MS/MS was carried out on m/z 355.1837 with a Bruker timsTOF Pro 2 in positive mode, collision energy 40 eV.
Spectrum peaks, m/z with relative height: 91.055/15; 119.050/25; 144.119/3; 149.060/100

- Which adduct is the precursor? [M+H]+
- What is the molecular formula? C18H24F2N2O3
- Can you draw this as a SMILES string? CC(NC(=O)NC(C)C1CCC(F)(F)CC1)c1ccc2c(c1)OCO2
